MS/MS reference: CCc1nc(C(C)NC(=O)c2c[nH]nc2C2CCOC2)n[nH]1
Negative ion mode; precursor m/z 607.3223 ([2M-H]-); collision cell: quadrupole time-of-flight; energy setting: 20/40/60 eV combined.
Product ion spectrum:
<peaks>
303.1586: 100 <C14H19N6O2->
180.0774: 25 <C8H10N3O2->
162.0706: 3
150.0698: 3
139.0984: 5 <C6H11N4->
137.0725: 6 <C7H9N2O->
122.0727: 23 <C6H8N3->
</peaks>
CCS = 243.4
